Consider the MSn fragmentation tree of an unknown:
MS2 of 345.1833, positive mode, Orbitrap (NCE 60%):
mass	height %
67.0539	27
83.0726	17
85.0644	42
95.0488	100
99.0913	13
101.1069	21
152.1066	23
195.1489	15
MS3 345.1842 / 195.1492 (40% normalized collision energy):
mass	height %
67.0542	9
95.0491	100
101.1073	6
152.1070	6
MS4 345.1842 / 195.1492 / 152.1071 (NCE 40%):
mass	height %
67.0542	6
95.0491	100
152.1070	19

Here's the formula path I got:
C16H29N2O4S+, minus C5H10O3S gives C11H19N2O+, minus C2H5N gives C9H14NO+
{"adduct": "[M+H]+", "formula": "C16H28N2O4S", "smiles": "CC(C)C(=O)N1CCCN(C(=O)C2(S(C)(=O)=O)CCCC2)CC1"}
